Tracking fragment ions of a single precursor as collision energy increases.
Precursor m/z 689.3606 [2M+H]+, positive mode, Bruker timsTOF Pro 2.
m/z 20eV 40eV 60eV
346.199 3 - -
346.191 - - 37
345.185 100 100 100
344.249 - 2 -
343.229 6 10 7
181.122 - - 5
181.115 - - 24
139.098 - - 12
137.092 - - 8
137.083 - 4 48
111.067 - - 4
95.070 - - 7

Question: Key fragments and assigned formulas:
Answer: 139.098 C6H11N4+
Question: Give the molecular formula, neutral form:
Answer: C17H21FN6O
Question: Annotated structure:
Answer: Cc1nnc2n1CC(C(=O)N1CCN(c3ccccc3F)CC1)NC2
